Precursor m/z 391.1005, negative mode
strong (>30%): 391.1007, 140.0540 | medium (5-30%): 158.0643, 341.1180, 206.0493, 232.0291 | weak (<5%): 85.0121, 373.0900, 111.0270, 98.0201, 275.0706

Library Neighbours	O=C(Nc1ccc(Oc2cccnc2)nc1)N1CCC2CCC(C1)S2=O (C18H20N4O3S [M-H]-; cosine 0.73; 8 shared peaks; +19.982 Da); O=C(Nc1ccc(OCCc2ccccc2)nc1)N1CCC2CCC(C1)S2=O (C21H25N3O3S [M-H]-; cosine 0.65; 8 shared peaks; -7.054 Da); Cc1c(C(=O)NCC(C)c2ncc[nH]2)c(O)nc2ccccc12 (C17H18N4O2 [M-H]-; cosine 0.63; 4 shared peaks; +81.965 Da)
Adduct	[M-H]-
Formula	C18H21ClN4O2S
Smiles	Cc1cc(NC(=O)N2CCC3CCC(C2)S3=O)nn1-c1cccc(Cl)c1
Instrument	Bruker timsTOF Pro 2
Collision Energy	20/40/60 eV combined
Ccs	201.1
